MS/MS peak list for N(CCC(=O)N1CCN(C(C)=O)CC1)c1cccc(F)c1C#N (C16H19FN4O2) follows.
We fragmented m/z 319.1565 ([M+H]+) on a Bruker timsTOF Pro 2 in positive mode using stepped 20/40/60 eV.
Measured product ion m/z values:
(86.061,70) | (87.093,467) | (102.035,40) | (112.077,151) | (113.072,174) | (122.041,89) | (129.103,550) | (141.103,204) | (149.052,836) | (171.113,135) | (183.114,496) | (191.062,34) | (233.073,43) | (277.146,1000) | (319.157,598)
CCS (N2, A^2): 167.6
